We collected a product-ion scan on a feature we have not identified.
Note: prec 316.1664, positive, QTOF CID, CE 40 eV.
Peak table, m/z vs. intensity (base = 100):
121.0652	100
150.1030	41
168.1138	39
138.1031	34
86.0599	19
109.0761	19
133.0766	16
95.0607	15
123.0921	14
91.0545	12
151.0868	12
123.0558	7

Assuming [M+H]+, subtracting the adduct gives 316.1664 - 1.0073 = 315.1591 Da for the neutral.
Only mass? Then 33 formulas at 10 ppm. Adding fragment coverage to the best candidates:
C10H21N9OS +0.5 ppm, 94%
C14H22FN3O4 -1.0 ppm, 94%
C17H21N3O3 +2.6 ppm, 94%
Tie-break: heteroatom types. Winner C17H21N3O3 (+2.6 ppm, RDBE 9); runner-up C10H21N9OS needs more element kinds.
Proposed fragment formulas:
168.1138 C8H14N3O+, loss of C9H8O2
150.1030 C8H12N3+, loss of C9H10O3
138.1031 C7H12N3+, loss of C10H10O3
133.0766 C8H9N2+, loss of C9H13NO3
123.0921 C7H11N2+, loss of C10H11NO3
121.0652 C8H9O+, loss of C9H13N3O2
109.0761 C6H9N2+, loss of C11H13NO3
95.0607 C5H7N2+, loss of C12H15NO3
86.0599 C4H8NO+, loss of C13H14N2O2
Substructures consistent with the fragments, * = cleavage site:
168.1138 *NC1CCOC1c1cnn(C)c1
121.0652 *Cc1cccc(OC)c1
95.0607 *C(*)c1cnn(C)c1
86.0599 *NC1CCOC1*
With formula C17H21N3O3, the structure that explains the spectrum is COc1cccc(CC(=O)NC2CCOC2c2cnn(C)c2)c1.
